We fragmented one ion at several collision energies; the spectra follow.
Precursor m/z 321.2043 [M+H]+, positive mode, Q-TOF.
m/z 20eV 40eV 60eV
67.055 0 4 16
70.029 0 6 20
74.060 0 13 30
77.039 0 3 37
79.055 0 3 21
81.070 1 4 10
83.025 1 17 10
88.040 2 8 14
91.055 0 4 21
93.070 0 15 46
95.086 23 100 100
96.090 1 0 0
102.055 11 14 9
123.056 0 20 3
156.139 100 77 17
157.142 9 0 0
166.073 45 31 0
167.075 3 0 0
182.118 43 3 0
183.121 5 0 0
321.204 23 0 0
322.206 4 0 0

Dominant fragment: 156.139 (C9H18NO+) at low energy, 95.086 (C7H11+) at high energy.
Question: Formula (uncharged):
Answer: C15H24N6O2
Question: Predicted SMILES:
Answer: O=C(NCc1nnnn1C1CC1)N1CCOCC(C2CCC2)C1
